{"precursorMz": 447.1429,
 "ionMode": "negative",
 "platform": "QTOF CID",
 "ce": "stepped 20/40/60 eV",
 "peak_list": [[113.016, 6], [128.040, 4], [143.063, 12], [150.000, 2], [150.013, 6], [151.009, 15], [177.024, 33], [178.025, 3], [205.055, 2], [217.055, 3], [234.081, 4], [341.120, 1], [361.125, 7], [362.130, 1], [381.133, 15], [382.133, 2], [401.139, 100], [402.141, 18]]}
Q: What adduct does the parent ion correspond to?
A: [M+HCOO]-
Q: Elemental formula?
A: C16H21F3N6OS
Q: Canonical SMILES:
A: CC(C(=O)NCC1CC(Nc2ncnc3scnc23)C1)N(C)CC(F)(F)F
